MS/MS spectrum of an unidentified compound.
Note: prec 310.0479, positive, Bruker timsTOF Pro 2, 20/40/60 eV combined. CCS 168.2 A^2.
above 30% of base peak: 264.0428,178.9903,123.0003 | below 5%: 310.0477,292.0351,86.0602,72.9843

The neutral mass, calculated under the [M+H]+ assumption, is 310.0479 - 1.0073 = 309.0406 Da.
72 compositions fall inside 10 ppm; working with C14H12ClNO5 (+0.7 ppm; RDBE 9).
MS2 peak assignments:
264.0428 C13H11ClNO3+, loss of formic acid (or H2O + CO) (CH2O2)
178.9903 C9H4ClO2+, loss of C5H9NO3
123.0003 C7H4Cl+, loss of C7H9NO5
86.0602 C4H8NO+, loss of C10H5ClO4
Assigned: 4-(5-chloro-1-benzofuran-2-carbonyl)morpholine-3-carboxylic acid / C14H12ClNO5 / O=C(O)C1COCCN1C(=O)c1cc2cc(Cl)ccc2o1
